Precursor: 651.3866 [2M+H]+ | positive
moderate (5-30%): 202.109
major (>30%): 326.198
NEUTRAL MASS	325.1903
FORMULA	C18H23N5O
SMILES	O=C(CC1CCCCC1)N1CCn2c(nnc2-c2cccnc2)C1
INSTRUMENT	Bruker timsTOF Pro 2
COLLISION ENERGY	20/40/60 eV combined
CCS	262.5
